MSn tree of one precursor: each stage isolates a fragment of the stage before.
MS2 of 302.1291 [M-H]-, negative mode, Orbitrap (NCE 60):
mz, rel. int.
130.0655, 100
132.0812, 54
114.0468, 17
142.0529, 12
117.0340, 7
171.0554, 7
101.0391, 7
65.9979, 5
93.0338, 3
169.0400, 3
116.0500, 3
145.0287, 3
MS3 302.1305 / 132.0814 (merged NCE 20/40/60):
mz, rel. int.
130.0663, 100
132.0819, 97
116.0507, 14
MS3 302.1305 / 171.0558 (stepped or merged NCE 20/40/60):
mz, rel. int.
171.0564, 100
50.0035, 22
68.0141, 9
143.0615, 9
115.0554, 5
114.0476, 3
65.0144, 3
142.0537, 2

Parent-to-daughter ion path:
C19H16N3O-, minus C10H6N2O gives C9H10N-
C19H16N3O-, minus C9H9N gives C10H7N2O-
formula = C19H17N3O
smiles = CC1CN(C(=O)c2cn[nH]c2-c2ccccc2)c2ccccc21
